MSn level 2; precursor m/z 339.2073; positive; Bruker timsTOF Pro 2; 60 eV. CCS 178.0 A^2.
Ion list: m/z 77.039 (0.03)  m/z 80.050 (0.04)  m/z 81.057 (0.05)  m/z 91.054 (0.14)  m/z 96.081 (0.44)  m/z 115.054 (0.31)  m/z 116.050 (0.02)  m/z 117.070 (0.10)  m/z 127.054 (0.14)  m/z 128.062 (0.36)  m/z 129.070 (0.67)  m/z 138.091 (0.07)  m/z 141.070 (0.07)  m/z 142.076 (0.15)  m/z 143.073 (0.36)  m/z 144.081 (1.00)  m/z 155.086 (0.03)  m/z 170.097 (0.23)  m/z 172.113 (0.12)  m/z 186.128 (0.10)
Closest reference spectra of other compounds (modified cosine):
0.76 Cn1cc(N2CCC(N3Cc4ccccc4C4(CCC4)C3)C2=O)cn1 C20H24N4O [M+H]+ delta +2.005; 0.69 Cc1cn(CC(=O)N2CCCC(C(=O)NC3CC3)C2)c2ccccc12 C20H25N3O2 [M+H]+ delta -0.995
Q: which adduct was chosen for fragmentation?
[M+H]+
Enter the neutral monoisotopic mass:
338.1994
Molecular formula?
C21H26N2O2
Structure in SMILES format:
C(C)(C)(C(=O)N1Cc2ccccc2C2(CCC2)C1)c1c(C)noc1C
